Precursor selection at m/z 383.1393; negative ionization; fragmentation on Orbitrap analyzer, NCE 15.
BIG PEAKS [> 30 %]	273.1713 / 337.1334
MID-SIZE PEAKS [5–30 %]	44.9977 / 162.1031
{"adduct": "[M+HCOO]-", "candidate_formulas": "C13H24F2N4S2 (+0.2 ppm), C15H22N4O3S (-0.5 ppm), C9H21F3N4O6 (-0.7 ppm), C9H23N8O2PS (+2.6 ppm); 24 CHNOPSFCl formulas within 5 ppm", "formula": "C15H22N4O3S", "precursor_ion": "C16H23N4O5S-", "fragments": "337.1334 C15H21N4O3S-, 273.1713 C15H21N4O-, 162.1031 C9H12N3-", "rdbe": "7", "smiles": "Cc1cc2c(cc1NC(=O)NC1CCCC1)N(C)S(=O)(=O)N2C"}
